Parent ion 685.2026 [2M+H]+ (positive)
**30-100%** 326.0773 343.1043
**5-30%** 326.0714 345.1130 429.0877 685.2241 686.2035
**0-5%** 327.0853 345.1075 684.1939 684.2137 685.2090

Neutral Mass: 342.0964
Formula: C16H14N4O5
Smiles: O(CC(=O)NCc1noc(-c2ccco2)n1)c1ccc(C(N)=O)cc1
Instrument: Bruker timsTOF Pro 2
Collision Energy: 20 eV
Ccs: 241.2
